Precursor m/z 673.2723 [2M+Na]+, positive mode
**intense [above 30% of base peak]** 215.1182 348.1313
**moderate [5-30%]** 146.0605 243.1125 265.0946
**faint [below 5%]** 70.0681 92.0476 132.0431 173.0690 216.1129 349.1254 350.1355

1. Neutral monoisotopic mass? 325.1426
2. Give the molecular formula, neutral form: C18H19N3O3
3. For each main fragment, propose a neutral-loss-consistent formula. 348.1313 C18H19N3NaO3+, 215.1182 C13H15N2O+, 146.0605 C9H8NO+
4. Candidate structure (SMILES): Cc1cc(C2CCCN2C(=O)COc2ccc(CC#N)cc2)no1
5. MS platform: Bruker timsTOF Pro 2
6. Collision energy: 60 eV
7. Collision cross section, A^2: 240.7
